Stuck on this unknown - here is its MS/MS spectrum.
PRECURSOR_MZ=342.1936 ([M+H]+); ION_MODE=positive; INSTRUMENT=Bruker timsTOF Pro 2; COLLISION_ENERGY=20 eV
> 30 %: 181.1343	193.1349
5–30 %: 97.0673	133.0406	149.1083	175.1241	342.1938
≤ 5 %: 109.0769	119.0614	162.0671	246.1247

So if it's [M+H]+, the molecule itself is 342.1936 - 1.0073 = 341.1863 Da.
Taking C18H23N5O2 from the 31 candidates at 10 ppm (+3.4 ppm error, RDBE 10).
Main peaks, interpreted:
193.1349 C11H17N2O+, loss of C7H7N3O
181.1343 C10H17N2O+, loss of C8H7N3O
175.1241 C11H15N2+, loss of C7H9N3O2
149.1083 C9H13N2+, loss of C9H11N3O2
133.0406 C7H5N2O+, loss of C11H19N3O
97.0673 C6H9O+, loss of C12H15N5O
The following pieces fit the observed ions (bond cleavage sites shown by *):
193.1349 *CC1CCCOC1c1cnn(CC)c1
181.1343 *C1CCCOC1c1cnn(CC)c1
133.0406 *C(=O)c1ccc(C#N)n1C
97.0673 *CC1CCCOC1*
Top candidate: 5-cyano-N-{[(2R,3S)-2-(1-ethyl-1H-pyrazol-4-yl)oxan-3-yl]methyl}-1-methyl-1H-pyrrole-2-carboxamide, C18H23N5O2, SMILES CCn1cc(C2OCCCC2CNC(=O)c2ccc(C#N)n2C)cn1
